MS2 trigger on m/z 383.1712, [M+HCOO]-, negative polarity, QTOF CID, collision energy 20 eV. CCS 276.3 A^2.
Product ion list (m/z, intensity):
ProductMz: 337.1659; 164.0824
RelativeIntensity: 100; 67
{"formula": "C19H22N4O2", "smiles": "c1cc(C2CC2)ccc1CNC(=O)Nc1ccnc(C(=O)N(C)C)c1"}
